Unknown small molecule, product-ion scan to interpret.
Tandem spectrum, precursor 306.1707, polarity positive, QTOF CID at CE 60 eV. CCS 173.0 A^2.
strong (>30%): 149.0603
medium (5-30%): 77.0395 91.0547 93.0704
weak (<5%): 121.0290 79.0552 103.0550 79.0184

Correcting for [M+H]+, the parent compound comes out at 306.1707 - 1.0073 = 305.1634 Da.
We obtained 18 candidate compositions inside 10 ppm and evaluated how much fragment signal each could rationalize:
C18H19N5 -2.0 ppm, 37%
C17H23NO4 +2.3 ppm, 100%
C15H20FN5O -5.8 ppm, 100%
C8H22F3N7S +8.1 ppm, 63%
Parsimony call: C17H23NO4 (+2.3 ppm, RDBE 7) beats C15H20FN5O, which covers the fragments equally but needs more heteroatom kinds.
How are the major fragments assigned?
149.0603 C9H9O2+, loss of C8H15NO2
121.0290 C7H5O2+, loss of C10H19NO2
93.0704 C7H9+, loss of C10H15NO4
91.0547 C7H7+, loss of C10H17NO4
77.0395 C6H5+, loss of C11H19NO4
Assigned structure O=C(NC1CC(O)C12CCOCC2)c1occ2c1CCCC2; molecular formula C17H23NO4.
